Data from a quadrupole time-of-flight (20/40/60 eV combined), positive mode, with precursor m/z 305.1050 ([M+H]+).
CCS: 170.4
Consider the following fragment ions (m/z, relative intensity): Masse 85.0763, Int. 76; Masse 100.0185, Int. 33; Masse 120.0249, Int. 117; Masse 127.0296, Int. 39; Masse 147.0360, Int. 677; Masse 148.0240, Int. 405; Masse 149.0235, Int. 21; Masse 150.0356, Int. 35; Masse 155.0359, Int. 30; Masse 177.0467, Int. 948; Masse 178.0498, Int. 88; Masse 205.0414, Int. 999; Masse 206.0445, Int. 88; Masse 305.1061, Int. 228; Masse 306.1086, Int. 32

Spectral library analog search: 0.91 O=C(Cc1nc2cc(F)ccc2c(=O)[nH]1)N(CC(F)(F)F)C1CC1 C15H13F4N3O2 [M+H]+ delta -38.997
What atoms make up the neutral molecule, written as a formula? C14H13FN4O3
Annotate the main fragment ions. 205.0414 C10H6FN2O2+, 177.0467 C9H6FN2O+, 147.0360 C8H4FN2+, 127.0296 C8H3N2+, 85.0763 C4H9N2+
Proposed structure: C(=O)(Cn1cnc2c(F)cccc2c1=O)N1CCNC(=O)C1
